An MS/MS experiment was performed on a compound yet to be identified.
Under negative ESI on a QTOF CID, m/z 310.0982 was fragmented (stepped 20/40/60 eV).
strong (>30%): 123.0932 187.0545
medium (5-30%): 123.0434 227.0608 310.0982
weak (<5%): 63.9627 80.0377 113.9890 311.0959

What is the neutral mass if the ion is [M-H]-? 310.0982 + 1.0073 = 311.1055 Da.
Taking C12H17N5O3S from the 42 candidates at 10 ppm (+0.9 ppm error, RDBE 7).
How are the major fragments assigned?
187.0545 C7H11N2O2S-, loss of C5H5N3O
123.0932 C7H11N2-, loss of C5H5N3O3S
Which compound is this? N-(5-cyclopropyl-1,2,4-oxadiazol-3-yl)-1-(2-methylpropyl)-1H-imidazole-4-sulfonamide, C12H17N5O3S, SMILES n1c(NS(=O)(=O)c2cn(CC(C)C)cn2)noc1C1CC1.
